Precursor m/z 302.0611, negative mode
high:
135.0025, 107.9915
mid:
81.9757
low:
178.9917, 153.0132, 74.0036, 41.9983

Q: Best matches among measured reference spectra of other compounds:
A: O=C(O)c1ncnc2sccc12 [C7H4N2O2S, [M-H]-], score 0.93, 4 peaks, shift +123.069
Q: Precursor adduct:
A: [M-H]-
Q: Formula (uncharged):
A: C14H13N3O3S
Q: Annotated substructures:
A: carboxylic acid; amide; pyrrolidine; thiophene; pyrimidine
Q: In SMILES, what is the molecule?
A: O=C(O)C1CC2CCC1N2C(=O)c1ncnc2ccsc12
Q: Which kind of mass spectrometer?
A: Orbitrap ID-X
Q: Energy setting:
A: NCE 60
